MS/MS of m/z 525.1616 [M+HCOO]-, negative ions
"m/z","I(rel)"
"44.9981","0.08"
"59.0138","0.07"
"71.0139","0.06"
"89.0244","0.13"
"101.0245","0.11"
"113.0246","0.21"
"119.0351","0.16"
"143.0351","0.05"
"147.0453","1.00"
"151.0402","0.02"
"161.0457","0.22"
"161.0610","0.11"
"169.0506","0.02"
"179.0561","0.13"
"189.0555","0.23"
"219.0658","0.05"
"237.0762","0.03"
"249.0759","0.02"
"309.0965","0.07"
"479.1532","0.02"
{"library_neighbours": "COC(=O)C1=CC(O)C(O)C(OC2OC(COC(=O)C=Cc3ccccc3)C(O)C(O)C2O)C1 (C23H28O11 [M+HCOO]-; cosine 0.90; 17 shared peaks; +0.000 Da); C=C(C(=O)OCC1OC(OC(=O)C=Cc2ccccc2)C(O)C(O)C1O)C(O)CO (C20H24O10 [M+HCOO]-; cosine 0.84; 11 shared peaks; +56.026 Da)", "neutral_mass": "480.1632", "candidate_formulas": "C23H28O11 (+0.5 ppm), C16H34ClFN4O5S2 (-1.9 ppm), C17H37O9PS2 (+3.6 ppm); 172 CHNOPSFCl formulas within 5 ppm", "formula": "C23H28O11", "precursor_ion": "C24H29O13-", "diagnostic_ions": "113.0246 = hexuronic-acid or hexose ring fragment; 59.0138 = acetate or sugar cross-ring ion", "class": "Fatty acyl glycosides", "smiles": "COC(=O)C1=CC(O)C(O)C(OC2OC(CO)C(O)C(O)C2OC(=O)C=Cc2ccccc2)C1", "instrument": "Orbitrap ID-X", "collision_energy": "15% (normalized)"}
